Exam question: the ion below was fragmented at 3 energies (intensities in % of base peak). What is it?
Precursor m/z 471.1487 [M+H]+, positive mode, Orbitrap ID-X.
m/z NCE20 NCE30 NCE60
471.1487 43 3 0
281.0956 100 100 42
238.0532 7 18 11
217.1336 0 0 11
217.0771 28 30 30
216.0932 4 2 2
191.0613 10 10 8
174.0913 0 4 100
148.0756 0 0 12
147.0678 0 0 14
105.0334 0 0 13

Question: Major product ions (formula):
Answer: 281.0956 C13H17N2O3S+, 238.0532 C11H12NO3S+, 217.0771 C12H10FN2O+, 148.0756 C9H10NO+, 105.0334 C7H5O+
Question: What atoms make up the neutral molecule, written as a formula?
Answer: C23H23FN4O4S
Question: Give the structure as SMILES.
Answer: O=C(NCCn1nc(-c2ccc(F)cc2)ccc1=O)c1ccc(S(=O)(=O)N2CCCC2)cc1
